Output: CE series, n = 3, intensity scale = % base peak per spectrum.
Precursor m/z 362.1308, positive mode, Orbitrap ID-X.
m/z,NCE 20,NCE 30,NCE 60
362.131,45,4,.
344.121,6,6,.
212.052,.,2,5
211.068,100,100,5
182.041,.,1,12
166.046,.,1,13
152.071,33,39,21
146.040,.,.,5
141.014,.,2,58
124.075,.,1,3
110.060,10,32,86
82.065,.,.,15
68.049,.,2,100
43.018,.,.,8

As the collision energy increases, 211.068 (C10H9F2N2O+) gives way to 68.049 (C4H6N+) as the dominant ion.
1. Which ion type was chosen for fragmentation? [M+H]+
2. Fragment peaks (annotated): 211.068 C10H9F2N2O+, 182.041 C9H6F2NO+, 166.046 C9H6F2N+, 152.071 C8H10NO2+, 110.060 C6H8NO+, 82.065 C5H8N+, 68.049 C4H6N+
3. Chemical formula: C18H17F2N3O3
4. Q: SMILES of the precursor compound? Cc1noc(C)c1CCC(=O)NCc1cc(-c2ccc(F)cc2F)on1
